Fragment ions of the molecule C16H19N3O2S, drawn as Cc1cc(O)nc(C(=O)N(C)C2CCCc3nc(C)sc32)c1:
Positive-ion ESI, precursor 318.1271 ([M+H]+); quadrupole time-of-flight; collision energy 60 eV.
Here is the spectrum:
peak_mz: 111.0269; 77.0389; 152.0537; 108.0450; 67.0546; 94.0661; 80.0499; 150.0385; 118.0656; 109.0113; 113.0231; 138.0376; 85.0105; 70.9954; 167.0653; 154.0475
Int.: 100; 62; 53; 41; 24; 17; 14; 11; 11; 7; 6; 5; 5; 5; 3; 3
ann: C6H7S+; C6H5+; C8H10NS+; C6H6NO+; C5H7+; C6H8N+; C5H6N+; C8H8NS+; -; C6H5S+; -; C7H8NS+; -; -; C8H11N2S+; -
Ion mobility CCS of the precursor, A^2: 178.5
